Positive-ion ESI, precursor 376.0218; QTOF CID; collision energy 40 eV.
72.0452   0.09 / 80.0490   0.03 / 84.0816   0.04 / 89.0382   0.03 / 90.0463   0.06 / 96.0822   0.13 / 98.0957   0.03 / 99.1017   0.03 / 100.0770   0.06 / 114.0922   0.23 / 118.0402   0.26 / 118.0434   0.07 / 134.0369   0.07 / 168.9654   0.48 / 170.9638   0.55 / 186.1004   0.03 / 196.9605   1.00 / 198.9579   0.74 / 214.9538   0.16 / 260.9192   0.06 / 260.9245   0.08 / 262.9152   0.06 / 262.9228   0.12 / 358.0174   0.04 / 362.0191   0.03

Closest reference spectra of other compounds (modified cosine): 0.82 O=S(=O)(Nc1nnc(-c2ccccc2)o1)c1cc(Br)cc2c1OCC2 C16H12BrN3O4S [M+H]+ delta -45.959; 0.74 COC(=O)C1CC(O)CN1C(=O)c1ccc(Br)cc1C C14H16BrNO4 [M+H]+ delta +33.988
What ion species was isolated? [M+H]+
What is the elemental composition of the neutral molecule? C14H18BrNO4S
Precursor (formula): C14H19BrNO4S+
Which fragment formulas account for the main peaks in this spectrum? 196.9605 C8H6BrO+; 168.9654 C7H6Br+; 118.0402 C8H6O+
Moieties: alcohol, sulfonamide, benzene ring, pyrrolidine, aryl bromide
Deduced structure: CC1CN(S(=O)(=O)c2cc(Br)cc3c2OCC3)CC1CO
